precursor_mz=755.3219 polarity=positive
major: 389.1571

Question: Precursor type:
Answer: [2M+Na]+
Question: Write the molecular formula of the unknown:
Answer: C18H21F3N4O
Question: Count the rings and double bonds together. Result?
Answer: 9
Question: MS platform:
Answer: Bruker timsTOF Pro 2
Question: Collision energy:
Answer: 20 eV
Question: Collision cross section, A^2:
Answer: 249.9
